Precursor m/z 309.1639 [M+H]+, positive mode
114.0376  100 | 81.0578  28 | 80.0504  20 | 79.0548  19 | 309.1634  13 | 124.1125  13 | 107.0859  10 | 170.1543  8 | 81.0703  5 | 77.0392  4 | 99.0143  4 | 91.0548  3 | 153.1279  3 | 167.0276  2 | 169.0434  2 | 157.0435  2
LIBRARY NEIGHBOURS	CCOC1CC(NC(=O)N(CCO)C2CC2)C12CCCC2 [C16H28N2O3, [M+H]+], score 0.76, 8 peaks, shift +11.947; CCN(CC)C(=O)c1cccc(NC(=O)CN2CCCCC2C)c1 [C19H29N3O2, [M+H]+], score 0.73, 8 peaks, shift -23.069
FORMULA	C16H24N2O2S
FRAGMENTS	124.1125 C8H14N+, 114.0376 C5H8NS+, 81.0578 C5H7N+, 80.0504 C5H6N+, 79.0548 C6H7+
SMILES	CCOC1CC(NC(=O)Nc2cscc2C)C12CCCC2
INSTRUMENT	Bruker timsTOF Pro 2
COLLISION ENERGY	stepped 20/40/60 eV
CCS	174.9
